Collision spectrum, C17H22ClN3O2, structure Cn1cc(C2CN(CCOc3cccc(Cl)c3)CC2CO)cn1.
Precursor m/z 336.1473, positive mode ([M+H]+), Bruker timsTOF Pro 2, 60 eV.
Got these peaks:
│ Mass │ int │
│ 77.038 │ 198 │
│ 80.050 │ 165 │
│ 83.061 │ 240 │
│ 91.055 │ 1000 │
│ 94.065 │ 321 │
│ 95.061 │ 889 │
│ 109.076 │ 199 │
│ 111.000 │ 477 │
│ 119.049 │ 187 │
│ 120.058 │ 558 │
│ 121.076 │ 478 │
│ 127.031 │ 138 │
│ 135.093 │ 173 │
│ 139.087 │ 917 │
│ 155.027 │ 277 │
Ion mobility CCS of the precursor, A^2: 185.5
